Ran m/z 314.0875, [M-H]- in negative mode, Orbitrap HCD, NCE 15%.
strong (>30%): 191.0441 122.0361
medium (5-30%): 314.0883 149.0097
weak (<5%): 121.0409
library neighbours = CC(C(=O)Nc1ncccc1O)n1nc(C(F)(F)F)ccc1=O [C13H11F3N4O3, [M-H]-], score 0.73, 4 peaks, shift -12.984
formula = C12H12F3N5O2
smiles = Cc1cc(NC(=O)C(C)n2nc(C(F)(F)F)ccc2=O)n[nH]1
